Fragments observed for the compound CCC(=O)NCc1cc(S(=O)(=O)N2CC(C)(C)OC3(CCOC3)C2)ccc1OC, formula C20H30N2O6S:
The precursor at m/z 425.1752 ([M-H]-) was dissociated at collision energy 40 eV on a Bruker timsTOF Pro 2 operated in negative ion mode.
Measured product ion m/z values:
193.992[1.00] (C8H4NO3S-)
310.114[0.40] (C15H20NO4S-)
234.080[0.27] (C9H16NO4S-)
192.101[0.20] (C11H14NO2-)
364.112[0.18] (C17H20N2O5S-)
146.025[0.16]
224.039[0.15] (C10H10NO3S-)
353.115[0.13]
256.061[0.12]
176.074[0.11] (C7H14NO2S-)
122.037[0.09] (C7H6O2-)
96.973[0.08]
